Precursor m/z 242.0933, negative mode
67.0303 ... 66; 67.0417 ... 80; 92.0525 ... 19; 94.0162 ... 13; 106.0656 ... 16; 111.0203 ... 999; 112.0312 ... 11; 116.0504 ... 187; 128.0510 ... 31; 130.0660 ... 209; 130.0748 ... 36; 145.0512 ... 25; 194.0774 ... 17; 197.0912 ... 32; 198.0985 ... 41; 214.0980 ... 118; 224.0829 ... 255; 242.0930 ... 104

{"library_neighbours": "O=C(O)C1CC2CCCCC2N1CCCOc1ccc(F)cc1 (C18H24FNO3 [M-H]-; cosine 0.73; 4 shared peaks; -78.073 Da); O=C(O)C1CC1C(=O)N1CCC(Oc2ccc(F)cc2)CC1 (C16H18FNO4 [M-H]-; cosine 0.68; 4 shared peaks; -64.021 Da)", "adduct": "[M-H]-", "formula": "C13H13N3O2", "precursor_ion": "C13H12N3O2-", "fragments": "224.0829 C13H10N3O-, 214.0980 C12H12N3O-, 130.0660 C9H8N-, 116.0504 C8H6N-, 67.0303 C3H3N2-", "neutral_losses": "H2O (water) to 224.0829, CO (carbon monoxide) to 214.0980", "smiles": "O=C(c1cc[nH]n1)N1CC(O)Cc2ccccc21", "instrument": "Bruker timsTOF Pro 2", "collision_energy": "stepped 20/40/60 eV", "ccs": "151.7"}
